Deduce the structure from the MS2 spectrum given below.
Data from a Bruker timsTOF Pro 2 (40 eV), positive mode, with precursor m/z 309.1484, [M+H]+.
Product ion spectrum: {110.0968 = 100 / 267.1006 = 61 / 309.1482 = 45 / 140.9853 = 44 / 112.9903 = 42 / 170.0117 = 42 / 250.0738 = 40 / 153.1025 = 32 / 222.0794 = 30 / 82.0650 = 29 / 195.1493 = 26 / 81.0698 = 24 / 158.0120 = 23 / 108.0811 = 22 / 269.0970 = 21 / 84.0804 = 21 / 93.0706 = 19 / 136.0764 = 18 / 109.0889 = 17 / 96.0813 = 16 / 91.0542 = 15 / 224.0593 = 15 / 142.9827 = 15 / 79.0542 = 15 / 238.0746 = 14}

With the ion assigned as [M+H]+, the free molecule has mass 309.1484 - 1.0073 = 308.1411.
36 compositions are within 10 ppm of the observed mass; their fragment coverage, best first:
C15H21ClN4O +2.4 ppm, 95%
C14H21N4O2P +3.0 ppm, 95%
C12H24N2O5S +1.7 ppm, 90%
C13H17FN6O2 +4.6 ppm, 89%
Fragment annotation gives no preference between C15H21ClN4O and C14H21N4O2P; C15H21ClN4O is the formula (+2.4 ppm, RDBE 7).
Key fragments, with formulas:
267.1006 C12H16ClN4O+, loss of propene (C3H6)
170.0117 C6H5ClN3O+, loss of C9H17N
140.9853 C5H2ClN2O+, loss of C10H20N2
112.9903 C4H2ClN2+, loss of C11H20N2O
110.0968 C7H12N+, loss of C8H10ClN3O
Verdict: CC(C)N1C2CCC1CN(C(=O)c1ncncc1Cl)CC2 (formula C15H21ClN4O).
